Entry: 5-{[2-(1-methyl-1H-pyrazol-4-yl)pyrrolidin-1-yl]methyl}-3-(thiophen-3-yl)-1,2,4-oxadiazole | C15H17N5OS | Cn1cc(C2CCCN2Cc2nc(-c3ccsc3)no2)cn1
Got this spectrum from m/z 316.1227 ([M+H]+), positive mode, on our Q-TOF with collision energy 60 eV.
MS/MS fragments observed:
77.0390;7%
93.0577;12%
94.0652;18%
95.0608;100%
108.0814;10%
120.0684;7%
133.0769;11%
135.0921;35%
Collision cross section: 175.2
